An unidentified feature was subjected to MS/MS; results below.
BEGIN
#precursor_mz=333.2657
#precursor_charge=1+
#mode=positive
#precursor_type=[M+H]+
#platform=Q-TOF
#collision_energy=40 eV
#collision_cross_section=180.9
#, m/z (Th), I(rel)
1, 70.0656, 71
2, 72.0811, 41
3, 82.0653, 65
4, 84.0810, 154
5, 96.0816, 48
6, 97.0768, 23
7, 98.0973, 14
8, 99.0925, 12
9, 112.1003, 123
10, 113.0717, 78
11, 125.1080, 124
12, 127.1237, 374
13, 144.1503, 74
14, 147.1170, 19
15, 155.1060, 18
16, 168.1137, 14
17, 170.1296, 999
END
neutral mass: 332.2576
precursor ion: C19H33N4O+
formula: C19H32N4O
rdbe: 6
groups: tertiary amine, urea, benzene ring, piperazine
smiles: CC(C)c1ccc(CCNC(=O)NCC2CN(C)CCN2C)cc1
